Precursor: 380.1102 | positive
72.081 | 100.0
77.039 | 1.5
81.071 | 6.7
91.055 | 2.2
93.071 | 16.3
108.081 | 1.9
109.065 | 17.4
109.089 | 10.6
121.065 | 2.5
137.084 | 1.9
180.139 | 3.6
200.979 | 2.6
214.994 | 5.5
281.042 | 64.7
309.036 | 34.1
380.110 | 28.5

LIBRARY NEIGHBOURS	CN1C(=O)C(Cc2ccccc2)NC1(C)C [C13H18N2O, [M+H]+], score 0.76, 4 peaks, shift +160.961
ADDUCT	[M+H]+
CANDIDATE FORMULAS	C17H21N3O3S2 (+1.3 ppm), C11H18ClF4N5O3 (-1.3 ppm), C17H16ClF2N5O (+4.7 ppm); 130 CHNOPSFCl formulas within 10 ppm
FORMULA	C17H21N3O3S2
RDBE	9
SMILES	CN(C(=O)C1CC12CCN(S(=O)(=O)c1ccc(C#N)s1)CC2)C1CC1
INSTRUMENT	Bruker timsTOF Pro 2
COLLISION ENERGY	20 eV
CCS	186.8
